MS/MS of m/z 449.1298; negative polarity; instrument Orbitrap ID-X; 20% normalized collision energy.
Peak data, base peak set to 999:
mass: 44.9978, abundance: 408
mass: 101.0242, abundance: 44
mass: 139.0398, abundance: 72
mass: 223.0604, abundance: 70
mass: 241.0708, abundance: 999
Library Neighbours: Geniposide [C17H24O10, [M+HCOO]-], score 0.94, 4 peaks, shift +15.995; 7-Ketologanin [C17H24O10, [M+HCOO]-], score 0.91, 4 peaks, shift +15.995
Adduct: [M+HCOO]-
Candidate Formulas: C17H24O11 (-0.7 ppm), C12H21FN10OS2 (-2.3 ppm), C17H21ClN8S (+4.3 ppm); 82 CHNOPSFCl formulas within 5 ppm
Formula: C17H24O11
Np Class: Terpenoids; Monoterpenoids; Iridoids monoterpenoids
Groups: ester; ketone; alcohol; methoxy; glycoside
Smiles: COC(=O)C1=COC(OC2OC(CO)C(O)C(O)C2O)C2C(C)CC(=O)C12O
Name: Hastatoside
Reported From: Verbena officinalis, Penstemon secundiflorus, Verbena hastata, Penstemon nitidus, among others
